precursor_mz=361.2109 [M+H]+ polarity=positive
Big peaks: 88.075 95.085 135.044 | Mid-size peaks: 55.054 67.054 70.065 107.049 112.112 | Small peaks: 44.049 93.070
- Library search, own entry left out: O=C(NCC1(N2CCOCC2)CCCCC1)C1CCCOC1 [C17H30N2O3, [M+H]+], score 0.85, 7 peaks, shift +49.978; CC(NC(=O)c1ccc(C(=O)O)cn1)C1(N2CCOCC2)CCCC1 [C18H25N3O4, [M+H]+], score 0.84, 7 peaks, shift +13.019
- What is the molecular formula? C20H28N2O4
- Determine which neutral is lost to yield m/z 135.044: C12H22N2O2
- Ring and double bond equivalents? 8
- Tentative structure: O=C(NCC1(N2CCOCC2)CCCCC1)C1COc2ccccc2O1
- MS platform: Orbitrap ID-X
- Collision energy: NCE 60
